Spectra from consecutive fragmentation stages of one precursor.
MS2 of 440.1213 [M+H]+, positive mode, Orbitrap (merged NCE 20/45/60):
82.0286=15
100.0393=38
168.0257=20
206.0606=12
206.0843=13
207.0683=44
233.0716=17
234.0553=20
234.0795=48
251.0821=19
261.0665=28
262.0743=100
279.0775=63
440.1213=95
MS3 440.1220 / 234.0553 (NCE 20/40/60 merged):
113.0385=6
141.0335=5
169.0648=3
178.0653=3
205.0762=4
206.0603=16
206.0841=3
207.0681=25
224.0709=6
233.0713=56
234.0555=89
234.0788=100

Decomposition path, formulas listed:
C23H17F3N3O3+, minus C8H9F3N2O gives C15H8NO2+
Formula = C23H16F3N3O3
Smiles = c1(Oc2ccc3c(C(=O)Nc4cccc(C(F)(F)F)c4)cccc3c2)cc(CO)ncn1
